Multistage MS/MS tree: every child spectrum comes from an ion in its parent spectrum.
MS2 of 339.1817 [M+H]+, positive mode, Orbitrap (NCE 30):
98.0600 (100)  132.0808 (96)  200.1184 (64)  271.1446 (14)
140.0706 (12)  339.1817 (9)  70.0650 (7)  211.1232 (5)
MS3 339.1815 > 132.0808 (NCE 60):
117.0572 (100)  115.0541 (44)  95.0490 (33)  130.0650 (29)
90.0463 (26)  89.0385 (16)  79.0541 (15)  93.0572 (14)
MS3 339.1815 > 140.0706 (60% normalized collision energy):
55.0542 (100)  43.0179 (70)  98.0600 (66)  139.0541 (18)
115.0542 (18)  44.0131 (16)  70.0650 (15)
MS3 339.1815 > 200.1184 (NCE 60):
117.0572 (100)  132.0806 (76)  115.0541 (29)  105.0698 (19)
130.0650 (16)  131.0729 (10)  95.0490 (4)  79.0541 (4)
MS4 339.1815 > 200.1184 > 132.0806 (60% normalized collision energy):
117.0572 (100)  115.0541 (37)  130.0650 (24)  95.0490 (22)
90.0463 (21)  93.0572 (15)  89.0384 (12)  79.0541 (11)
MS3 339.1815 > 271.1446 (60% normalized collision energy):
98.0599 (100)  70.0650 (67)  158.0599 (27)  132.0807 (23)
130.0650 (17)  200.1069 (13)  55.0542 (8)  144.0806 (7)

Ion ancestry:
C19H23N4O2+ -(C10H13N3O2)-> C9H10N+
C19H23N4O2+ -(C12H13N3)-> C7H10NO2+
C19H23N4O2+ -(C7H9NO2)-> C12H14N3+ -(C3H4N2)-> C9H10N+
C19H23N4O2+ -(C3H4N2)-> C16H19N2O2+
{"formula": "C19H22N4O2", "smiles": "CC(=O)N1CCC(C(=O)N2CC(n3cccn3)Cc3ccccc32)C1"}
